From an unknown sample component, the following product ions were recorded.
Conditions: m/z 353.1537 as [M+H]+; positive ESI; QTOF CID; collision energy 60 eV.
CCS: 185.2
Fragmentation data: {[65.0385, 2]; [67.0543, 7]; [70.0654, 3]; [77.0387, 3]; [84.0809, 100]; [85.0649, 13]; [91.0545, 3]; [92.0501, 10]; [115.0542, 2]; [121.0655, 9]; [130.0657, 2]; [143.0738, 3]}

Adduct [M+H]+ -> M = 353.1537 - 1.0073 = 352.1464 Da
Within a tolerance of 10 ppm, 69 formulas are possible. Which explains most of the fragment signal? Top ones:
C18H20N6S -1.7 ppm, 100%
C17H24N2O4S +2.1 ppm, 100%
C20H21ClN4 +2.7 ppm, 100%
C17H24N2O4S and C18H20N6S tie on the fragments. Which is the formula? C17H24N2O4S (+2.1 ppm, RDBE 7).
Candidate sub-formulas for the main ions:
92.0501 C6H6N+, loss of C11H19NO4S
85.0649 C5H9O+, loss of C12H16N2O3S
84.0809 C5H10N+, loss of C12H15NO4S; tetrahydropyridinium (piperidine type)
67.0543 C5H7+, loss of C12H18N2O4S
Fragment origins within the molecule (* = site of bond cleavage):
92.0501 *Nc1cccc(*)c1
85.0649 *C1CCOCC1
84.0809 *N1CCCCC1
67.0543 *CCCCC*
Structure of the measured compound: N-[3-(piperidine-1-sulfonyl)phenyl]oxane-4-carboxamide, C17H24N2O4S, O=C(Nc1cccc(S(=O)(=O)N2CCCCC2)c1)C1CCOCC1.
